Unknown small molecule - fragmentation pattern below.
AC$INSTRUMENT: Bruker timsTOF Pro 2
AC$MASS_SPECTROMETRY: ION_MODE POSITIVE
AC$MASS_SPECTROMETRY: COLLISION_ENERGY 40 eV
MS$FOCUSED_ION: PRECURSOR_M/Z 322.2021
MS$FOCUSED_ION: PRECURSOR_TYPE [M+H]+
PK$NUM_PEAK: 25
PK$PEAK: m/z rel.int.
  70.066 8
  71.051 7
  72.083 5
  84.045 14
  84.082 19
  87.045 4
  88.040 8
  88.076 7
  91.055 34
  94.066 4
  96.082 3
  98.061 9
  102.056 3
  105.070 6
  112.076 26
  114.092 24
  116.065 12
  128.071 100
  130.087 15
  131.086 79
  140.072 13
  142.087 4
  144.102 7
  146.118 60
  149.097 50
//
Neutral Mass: 321.1940
Diagnostic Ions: 91.055 = benzyl/tropylium
Formula: C18H27NO4
Rdbe: 6
Groups: amide; alcohol; methoxy; benzene ring; morpholine
Smiles: C(C)(O)(C(=O)N1CC(C)OC(COC)C1)C(C)c1ccccc1
